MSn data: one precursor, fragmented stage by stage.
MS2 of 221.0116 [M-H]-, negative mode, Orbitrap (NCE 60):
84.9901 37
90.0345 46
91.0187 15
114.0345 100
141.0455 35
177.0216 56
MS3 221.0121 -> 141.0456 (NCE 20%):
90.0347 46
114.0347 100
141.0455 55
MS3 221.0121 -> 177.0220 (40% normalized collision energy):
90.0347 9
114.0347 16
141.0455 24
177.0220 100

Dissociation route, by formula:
C10H6ClN2O2- -(CHClO2)-> C9H5N2-
C10H6ClN2O2- -(CO2)-> C9H6ClN2-
Formula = C10H7ClN2O2
Smiles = O=C(O)c1cn[nH]c1-c1cccc(Cl)c1
Name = 5-(3-chlorophenyl)-1H-pyrazole-4-carboxylic acid
